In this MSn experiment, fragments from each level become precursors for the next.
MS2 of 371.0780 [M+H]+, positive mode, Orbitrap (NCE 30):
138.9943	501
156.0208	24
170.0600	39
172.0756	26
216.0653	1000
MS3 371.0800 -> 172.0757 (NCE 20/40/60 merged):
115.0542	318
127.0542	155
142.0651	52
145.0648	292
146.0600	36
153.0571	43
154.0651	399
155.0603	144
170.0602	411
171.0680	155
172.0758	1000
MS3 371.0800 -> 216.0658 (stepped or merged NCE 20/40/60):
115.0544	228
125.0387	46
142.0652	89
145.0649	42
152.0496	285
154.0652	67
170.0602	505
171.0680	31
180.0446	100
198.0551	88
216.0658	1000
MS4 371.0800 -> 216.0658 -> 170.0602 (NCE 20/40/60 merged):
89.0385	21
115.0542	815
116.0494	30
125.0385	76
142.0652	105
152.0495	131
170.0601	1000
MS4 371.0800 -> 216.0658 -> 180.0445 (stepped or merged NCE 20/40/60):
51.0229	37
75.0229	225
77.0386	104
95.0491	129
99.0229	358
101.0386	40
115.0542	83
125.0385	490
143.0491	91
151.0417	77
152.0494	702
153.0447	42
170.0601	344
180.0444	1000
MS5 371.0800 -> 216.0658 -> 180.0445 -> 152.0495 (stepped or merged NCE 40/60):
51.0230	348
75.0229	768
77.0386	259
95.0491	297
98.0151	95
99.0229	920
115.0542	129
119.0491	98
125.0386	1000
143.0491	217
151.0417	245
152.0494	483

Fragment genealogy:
C19H16ClN2O4+ -(C8H6ClNO3)-> C11H10NO+
C19H16ClN2O4+ -(C7H6ClNO)-> C12H10NO3+ -(CH2O2)-> C11H8NO+
C19H16ClN2O4+ -(C7H6ClNO)-> C12H10NO3+ -(H4O2)-> C12H6NO+ -(CO)-> C11H6N+
Empirical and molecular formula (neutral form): C19H15ClN2O4
Assign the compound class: Benzenoids > Benzene and substituted derivatives > Benzoic acids and derivatives
Report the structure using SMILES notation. c1(Cl)ccc(C(=O)NC(Cc2cc(=O)[nH]c3ccccc23)C(=O)O)cc1
Identified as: rebamipide
